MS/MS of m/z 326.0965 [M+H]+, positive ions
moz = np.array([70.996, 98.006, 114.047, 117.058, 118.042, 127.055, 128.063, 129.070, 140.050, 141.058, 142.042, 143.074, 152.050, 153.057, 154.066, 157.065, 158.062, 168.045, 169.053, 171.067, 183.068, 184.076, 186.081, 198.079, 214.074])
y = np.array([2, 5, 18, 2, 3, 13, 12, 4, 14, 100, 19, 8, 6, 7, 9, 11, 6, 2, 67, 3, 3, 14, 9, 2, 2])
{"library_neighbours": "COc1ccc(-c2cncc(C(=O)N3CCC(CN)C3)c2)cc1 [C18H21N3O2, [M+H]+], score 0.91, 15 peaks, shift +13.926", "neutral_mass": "325.0885", "candidate_formulas": "C10H15N9S2 (+0.1 ppm), C9H17ClFN7OS (+1.3 ppm), C17H15N3O2S (+2.2 ppm); 66 CHNOPSFCl formulas within 10 ppm", "formula": "C17H15N3O2S", "fragments": "184.076 C12H10NO+; 169.053 C11H7NO+; 154.066 C11H8N+; 153.057 C11H7N+; 152.050 C11H6N+; 143.074 C10H9N+; 141.058 C10H7N+; 140.050 C10H6N+", "smiles": "COc1ccc(-c2cncc(C(=O)NCc3cscn3)c2)cc1", "name": "5-(4-methoxyphenyl)-N-[(1,3-thiazol-4-yl)methyl]pyridine-3-carboxamide", "instrument": "Bruker timsTOF Pro 2", "collision_energy": "60 eV", "ccs": "184.8"}
